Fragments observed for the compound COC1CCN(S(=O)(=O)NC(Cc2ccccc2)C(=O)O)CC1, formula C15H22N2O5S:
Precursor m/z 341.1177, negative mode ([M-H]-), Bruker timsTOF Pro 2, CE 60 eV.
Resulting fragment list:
63.9636;11.7, 64.9715;18.7, 79.9603;3.5, 91.0559;7.5, 101.0415;2.3, 116.0505;30.2,
118.0664;100.0
